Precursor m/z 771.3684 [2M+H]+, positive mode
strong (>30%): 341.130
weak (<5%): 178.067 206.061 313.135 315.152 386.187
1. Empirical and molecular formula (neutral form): C21H24FN3O3
2. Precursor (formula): C42H49F2N6O6+
3. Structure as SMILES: CCNC(=O)c1ccc(C)c(NC(=O)c2cc(F)cc(N3CCOCC3)c2)c1
4. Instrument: Bruker timsTOF Pro 2
5. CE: 60 eV
6. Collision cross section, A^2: 275.9
